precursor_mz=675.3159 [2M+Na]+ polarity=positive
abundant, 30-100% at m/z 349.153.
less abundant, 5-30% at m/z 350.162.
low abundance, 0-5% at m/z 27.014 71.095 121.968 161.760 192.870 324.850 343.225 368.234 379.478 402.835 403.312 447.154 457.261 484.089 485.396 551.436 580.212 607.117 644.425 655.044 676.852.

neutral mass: 326.1630
formula: C19H22N2O3
instrument: Bruker timsTOF Pro 2
collision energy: 60 eV
ccs: 270.1
